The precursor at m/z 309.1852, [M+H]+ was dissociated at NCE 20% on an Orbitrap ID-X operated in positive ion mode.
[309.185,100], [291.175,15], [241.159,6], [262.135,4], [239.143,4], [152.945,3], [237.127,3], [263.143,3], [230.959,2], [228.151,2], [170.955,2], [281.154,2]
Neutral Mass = 308.1776
Formula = C21H24O2
